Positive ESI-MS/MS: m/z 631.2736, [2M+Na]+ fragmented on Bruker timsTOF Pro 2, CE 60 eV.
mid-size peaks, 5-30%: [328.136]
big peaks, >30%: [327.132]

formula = C16H20N2O4
fragments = 327.132 C16H20N2NaO4+
